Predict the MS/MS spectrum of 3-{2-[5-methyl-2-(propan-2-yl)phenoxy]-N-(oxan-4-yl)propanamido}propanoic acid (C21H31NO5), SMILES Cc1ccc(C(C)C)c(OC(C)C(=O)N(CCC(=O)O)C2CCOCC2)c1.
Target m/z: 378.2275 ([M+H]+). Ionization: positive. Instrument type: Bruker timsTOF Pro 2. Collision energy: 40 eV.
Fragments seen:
83.049   15 [C5H7O+] | 105.070   44 [C8H9+] | 121.065   30 | 128.071   18 [C6H10NO2+] | 135.081   41 [C9H11O+] | 149.096   54 [C10H13O+] | 177.128   100 [C12H17O+]
Collision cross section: 191.3
